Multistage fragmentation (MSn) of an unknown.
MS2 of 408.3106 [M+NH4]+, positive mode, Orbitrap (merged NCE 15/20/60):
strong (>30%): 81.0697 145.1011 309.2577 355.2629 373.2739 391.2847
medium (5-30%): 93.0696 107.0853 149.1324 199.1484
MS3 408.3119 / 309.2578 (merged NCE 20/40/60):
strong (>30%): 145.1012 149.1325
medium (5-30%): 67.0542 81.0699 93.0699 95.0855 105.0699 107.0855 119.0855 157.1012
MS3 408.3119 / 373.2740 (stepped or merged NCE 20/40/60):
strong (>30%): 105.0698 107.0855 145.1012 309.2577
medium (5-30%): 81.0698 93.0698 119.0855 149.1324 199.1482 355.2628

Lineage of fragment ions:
C24H42NO4+, minus CH9NO4 gives C23H33+
C24H42NO4+, minus H5NO gives C24H37O3+
Which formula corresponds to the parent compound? C24H38O4
In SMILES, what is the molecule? CC(CCC(=O)O)C1CCC2C3CCC4CC(O)CCC4(C)C3CC(=O)C12C
Name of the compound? 12-Ketolithocholic acid
